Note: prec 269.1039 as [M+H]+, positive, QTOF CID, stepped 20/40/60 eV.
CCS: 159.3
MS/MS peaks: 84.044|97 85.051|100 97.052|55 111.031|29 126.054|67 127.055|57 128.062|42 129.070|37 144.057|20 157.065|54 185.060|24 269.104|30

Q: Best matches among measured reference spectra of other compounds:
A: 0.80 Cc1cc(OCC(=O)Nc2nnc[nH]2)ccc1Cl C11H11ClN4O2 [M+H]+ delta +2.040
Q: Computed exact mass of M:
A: 268.0960
Q: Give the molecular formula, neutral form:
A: C14H12N4O2
Q: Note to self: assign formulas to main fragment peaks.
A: 185.060 C12H9O2+; 157.065 C11H9O+; 129.070 C10H9+; 128.062 C10H8+; 127.055 C10H7+; 111.031 C3H3N4O+; 97.052 C3H5N4+; 85.051 C2H5N4+
Q: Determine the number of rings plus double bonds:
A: 11
Q: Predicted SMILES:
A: O=C(COc1cccc2ccccc12)Nc1nnc[nH]1
